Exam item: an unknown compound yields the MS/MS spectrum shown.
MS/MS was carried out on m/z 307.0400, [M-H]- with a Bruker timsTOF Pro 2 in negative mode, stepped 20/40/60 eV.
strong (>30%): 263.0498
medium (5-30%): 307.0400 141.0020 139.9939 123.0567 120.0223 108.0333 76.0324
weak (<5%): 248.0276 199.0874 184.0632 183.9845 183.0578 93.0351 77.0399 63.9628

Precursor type [M-H]-; M(neutral) = 307.0400 + 1.0073 = 308.0473 Da.
My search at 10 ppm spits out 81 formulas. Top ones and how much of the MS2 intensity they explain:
C12H10FN4O3P -0.6 ppm, 86%
C13H12N2O5S +1.9 ppm, 98%
C11H14F2N2O2S2 +2.6 ppm, 96%
Chosen: C13H12N2O5S. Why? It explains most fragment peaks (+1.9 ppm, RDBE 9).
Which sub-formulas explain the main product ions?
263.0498 C12H11N2O3S-, loss of carbon dioxide (CO2)
141.0020 C6H5O2S-, loss of C7H6N2O3
139.9939 C6H4O2S-, loss of C7H7N2O3
123.0567 C6H7N2O-, loss of C7H4O4S
76.0324 C6H4-, loss of C7H7N2O5S
Substructure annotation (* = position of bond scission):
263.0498 *c1ccc(S(=O)(=O)Nc2cccn(C)c2=O)cc1
141.0020 *c1ccc(S(*)(=O)=O)cc1
139.9939 *c1ccc(S(*)(=O)=O)cc1
123.0567 *Nc1cccn(C)c1=O
Our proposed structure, Cn1cccc(NS(=O)(=O)c2ccc(C(=O)O)cc2)c1=O, matches the formula C13H12N2O5S.
